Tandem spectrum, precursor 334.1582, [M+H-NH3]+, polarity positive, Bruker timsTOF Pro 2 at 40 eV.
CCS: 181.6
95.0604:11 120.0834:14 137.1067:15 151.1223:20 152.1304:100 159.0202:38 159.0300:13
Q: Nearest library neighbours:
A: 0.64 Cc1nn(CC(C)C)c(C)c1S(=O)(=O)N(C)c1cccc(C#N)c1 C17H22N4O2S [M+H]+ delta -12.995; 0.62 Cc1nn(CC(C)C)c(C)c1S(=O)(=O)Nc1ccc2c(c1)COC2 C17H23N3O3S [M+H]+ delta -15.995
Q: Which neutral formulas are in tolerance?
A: C17H26N4O2S (-0.5 ppm), C15H20F2N8 (-1.2 ppm), C19H27ClN2O2 (+3.9 ppm), C14H28Cl2N6 (+6.3 ppm), C13H22N10S (+7.2 ppm); 44 CHNOPSFCl formulas within 10 ppm
Q: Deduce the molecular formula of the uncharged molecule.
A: C17H26N4O2S
Q: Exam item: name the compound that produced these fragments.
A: N-(2-amino-2-phenylethyl)-3,5-dimethyl-1-(2-methylpropyl)-1H-pyrazole-4-sulfonamide
Q: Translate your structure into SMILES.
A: Cc1nn(CC(C)C)c(C)c1S(=O)(=O)NCC(N)c1ccccc1
